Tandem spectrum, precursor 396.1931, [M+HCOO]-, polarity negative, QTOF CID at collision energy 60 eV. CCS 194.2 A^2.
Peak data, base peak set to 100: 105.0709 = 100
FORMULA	C21H25N3O2
SMILES	CCN1C(=O)CC(CNC(=O)Cc2ccccc2C)C1c1cccnc1
